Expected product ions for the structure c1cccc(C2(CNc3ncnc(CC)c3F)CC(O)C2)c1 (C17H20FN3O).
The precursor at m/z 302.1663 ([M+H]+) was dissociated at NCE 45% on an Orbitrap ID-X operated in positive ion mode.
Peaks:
>30%:
142.077 [C6H9FN3+]
5-30%:
91.054 [C7H7+], 127.054 [C10H7+], 128.062 [C5H7FN3+], 143.085 [C11H11+], 258.141 [C15H17FN3+]
<5%:
105.070 [C8H9+]
